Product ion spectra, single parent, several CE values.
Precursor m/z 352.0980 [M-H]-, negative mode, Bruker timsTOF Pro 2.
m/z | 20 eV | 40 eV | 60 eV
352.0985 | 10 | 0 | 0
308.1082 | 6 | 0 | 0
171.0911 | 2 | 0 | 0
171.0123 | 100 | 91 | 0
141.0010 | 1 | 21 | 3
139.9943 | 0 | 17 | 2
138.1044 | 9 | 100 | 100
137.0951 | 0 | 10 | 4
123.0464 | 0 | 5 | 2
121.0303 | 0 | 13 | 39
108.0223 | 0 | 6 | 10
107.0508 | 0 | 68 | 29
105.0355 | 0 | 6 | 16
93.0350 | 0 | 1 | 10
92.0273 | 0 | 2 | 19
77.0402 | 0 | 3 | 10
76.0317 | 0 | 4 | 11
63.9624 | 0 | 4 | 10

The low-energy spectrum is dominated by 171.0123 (C7H7O3S-), the high-energy spectrum by 138.1044 (C7H12N3-).
fragments	171.0123 C7H7O3S-; 141.0010 C6H5O2S-; 139.9943 C4H2N3OS-; 138.1044 C7H12N3-; 121.0303 C7H5O2-; 107.0508 C7H7O-; 105.0355 C7H5O-; 76.0317 C6H4-
formula	C15H19N3O5S
smiles	CCCCc1cc(NS(=O)(=O)c2ccc(OC)c(C(=O)O)c2)[nH]n1
name	5-[(3-butyl-1H-pyrazol-5-yl)sulfamoyl]-2-methoxybenzoic acid
